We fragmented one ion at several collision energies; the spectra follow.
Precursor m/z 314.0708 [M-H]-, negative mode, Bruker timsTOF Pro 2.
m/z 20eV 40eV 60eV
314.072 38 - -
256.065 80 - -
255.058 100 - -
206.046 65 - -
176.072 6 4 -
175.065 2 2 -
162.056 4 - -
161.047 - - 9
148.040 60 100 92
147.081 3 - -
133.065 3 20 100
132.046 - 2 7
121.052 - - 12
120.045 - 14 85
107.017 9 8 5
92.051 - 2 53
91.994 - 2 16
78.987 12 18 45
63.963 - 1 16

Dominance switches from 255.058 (C11H13NO4S-) to 133.065 (C9H9O-) across the collision energy range.
FRAGMENTS: 256.065 C11H14NO4S-, 255.058 C11H13NO4S-, 206.046 C10H8NO4-, 148.040 C8H6NO2-, 133.065 C9H9O-, 120.045 C7H6NO-, 92.051 C6H6N-, 91.994 C2H4O2S-
FORMULA: C13H17NO6S
SMILES: Cc1cc(OCC(=O)O)ccc1NC(=O)C(C)S(C)(=O)=O
NAME: 2-[4-(2-methanesulfonylpropanamido)-3-methylphenoxy]acetic acid
